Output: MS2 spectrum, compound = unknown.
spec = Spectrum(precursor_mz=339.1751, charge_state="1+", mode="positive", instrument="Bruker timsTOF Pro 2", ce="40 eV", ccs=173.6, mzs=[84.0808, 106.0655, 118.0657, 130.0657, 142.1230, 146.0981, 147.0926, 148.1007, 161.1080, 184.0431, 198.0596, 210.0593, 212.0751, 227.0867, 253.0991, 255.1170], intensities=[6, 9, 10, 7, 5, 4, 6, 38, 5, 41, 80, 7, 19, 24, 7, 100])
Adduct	[M+H]+
Formula	C17H26N2O3S
Smiles	CC(C)(C)C(=O)N1CCCN(c2ccccc2S(C)(=O)=O)CC1
